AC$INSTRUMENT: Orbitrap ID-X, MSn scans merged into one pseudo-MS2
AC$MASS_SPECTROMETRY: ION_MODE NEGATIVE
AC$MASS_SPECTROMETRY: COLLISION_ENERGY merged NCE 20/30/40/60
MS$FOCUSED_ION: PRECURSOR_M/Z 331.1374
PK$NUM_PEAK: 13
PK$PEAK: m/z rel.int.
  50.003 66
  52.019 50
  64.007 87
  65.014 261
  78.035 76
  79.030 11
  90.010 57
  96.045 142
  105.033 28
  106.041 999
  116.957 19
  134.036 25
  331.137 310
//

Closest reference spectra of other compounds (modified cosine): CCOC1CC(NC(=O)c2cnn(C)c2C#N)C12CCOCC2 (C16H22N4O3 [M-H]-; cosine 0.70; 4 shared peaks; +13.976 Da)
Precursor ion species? [M-H]-
Formula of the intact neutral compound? C17H18F2N4O
Annotate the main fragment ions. 106.041 C5H4N3-; 96.045 C5H6NO-; 65.014 C3HN2-
In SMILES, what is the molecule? O=C(C1NCc2[nH]ncc21)N1CCC(c2cccc(F)c2F)CC1
